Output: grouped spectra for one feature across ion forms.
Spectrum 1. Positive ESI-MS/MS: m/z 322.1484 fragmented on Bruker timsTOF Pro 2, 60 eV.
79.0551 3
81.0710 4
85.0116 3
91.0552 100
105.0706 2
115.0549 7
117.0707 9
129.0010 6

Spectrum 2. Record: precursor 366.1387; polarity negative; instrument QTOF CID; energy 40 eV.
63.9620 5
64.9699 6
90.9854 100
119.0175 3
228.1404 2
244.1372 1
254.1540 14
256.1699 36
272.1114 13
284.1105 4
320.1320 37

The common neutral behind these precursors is 321.1411 from 322.1484 as [M+H]+, 321.1405 from 366.1387 as [M+HCOO]-.
{"formula": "C17H23NO3S", "fragments": "from the [M+HCOO]- precursor, 320.1320 C17H22NO3S-, 272.1114 C16H18NOS-, 256.1699 C17H22NO-, 254.1540 C17H20NO-, 90.9854 C2H3O2S-", "smiles": "O=C(NC1CCC(c2ccccc2)CC1)C1CCS(=O)(=O)C1"}
